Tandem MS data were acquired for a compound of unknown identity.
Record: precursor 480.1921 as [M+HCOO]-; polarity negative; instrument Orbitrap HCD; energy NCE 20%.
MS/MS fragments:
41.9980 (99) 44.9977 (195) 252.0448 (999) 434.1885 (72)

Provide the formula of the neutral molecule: C20H29N5O4S. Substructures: amide; tertiary amine; sulfonamide; benzene ring. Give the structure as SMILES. CN(CCNC(=O)c1nnc(-c2ccc(S(=O)(=O)N(C)C)cc2)o1)C1CCCCC1. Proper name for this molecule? N-{2-[CYCLOHEXYL(METHYL)AMINO]ETHYL}-5-[4-(DIMETHYLSULFAMOYL)PHENYL]-1,3,4-OXADIAZOLE-2-CARBOXAMIDE.
